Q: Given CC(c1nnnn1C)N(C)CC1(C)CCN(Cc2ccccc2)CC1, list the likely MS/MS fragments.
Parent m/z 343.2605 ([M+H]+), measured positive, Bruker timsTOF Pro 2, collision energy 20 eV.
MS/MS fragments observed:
200.144:999[C14H18N+] 202.160:190[C14H20N+] 259.218:349[C17H27N2+] 343.262:694[C19H31N6+]
